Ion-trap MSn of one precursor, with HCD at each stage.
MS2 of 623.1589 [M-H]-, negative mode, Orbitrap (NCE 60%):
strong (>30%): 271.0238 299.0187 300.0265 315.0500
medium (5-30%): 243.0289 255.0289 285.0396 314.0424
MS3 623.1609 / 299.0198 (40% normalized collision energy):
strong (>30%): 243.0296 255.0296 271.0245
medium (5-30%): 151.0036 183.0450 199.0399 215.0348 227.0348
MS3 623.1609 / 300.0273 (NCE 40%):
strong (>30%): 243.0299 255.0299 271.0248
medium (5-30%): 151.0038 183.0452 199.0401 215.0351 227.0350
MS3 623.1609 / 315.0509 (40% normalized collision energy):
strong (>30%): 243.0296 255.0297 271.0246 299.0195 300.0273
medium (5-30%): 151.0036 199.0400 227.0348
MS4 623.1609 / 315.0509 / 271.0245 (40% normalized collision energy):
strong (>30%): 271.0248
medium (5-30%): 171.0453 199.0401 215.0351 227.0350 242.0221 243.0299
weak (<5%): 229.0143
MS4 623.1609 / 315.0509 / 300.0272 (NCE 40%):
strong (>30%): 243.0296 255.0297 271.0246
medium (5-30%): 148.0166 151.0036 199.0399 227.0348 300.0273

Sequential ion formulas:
C28H31O16-, minus C13H24O9 gives C15H7O7-
C28H31O16-, minus C13H23O9 gives C15H8O7-
C28H31O16-, minus C12H20O9 gives C16H11O7-, minus C2H4O gives C14H7O6-
C28H31O16-, minus C12H20O9 gives C16H11O7-, minus CH3 gives C15H8O7-
Formula: C28H32O16
Class: Phenylpropanoids and polyketides > Flavonoids > Flavonoid glycosides
Smiles: COc1cc(-c2oc3cc(O)cc(O)c3c(=O)c2OC2OC(COC3OC(C)C(O)C(O)C3O)C(O)C(O)C2O)ccc1O
